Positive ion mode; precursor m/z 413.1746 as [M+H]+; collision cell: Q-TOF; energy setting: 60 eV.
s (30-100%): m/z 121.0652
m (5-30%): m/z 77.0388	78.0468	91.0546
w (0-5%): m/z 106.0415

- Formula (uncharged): C22H25ClN4O2
- Structural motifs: methoxy; tertiary amine; benzene ring; pyridine; pyrimidine; aryl chloride
- Tentative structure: C1CN(Cc2ccc(OC)cc2)CCCN1Cc1cc(=O)n2cc(Cl)ccc2n1
